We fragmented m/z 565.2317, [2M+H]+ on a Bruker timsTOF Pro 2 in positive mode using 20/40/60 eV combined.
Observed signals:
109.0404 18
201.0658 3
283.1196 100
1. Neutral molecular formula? C15H14N4O2
2. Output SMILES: Cc1ccc(-c2ncco2)cc1NC(=O)c1cnn(C)c1
